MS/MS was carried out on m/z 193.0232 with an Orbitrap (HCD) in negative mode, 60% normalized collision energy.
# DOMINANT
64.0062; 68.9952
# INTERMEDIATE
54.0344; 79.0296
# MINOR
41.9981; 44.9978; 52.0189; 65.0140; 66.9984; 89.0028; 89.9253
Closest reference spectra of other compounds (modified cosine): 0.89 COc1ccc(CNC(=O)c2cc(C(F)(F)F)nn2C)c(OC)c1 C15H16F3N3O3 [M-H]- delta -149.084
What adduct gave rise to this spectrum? [M-H]-
Anyone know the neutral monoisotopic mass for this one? 194.0303
Formula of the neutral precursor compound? C6H5F3N2O2
Translate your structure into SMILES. Cn1nc(C(F)(F)F)cc1C(=O)O
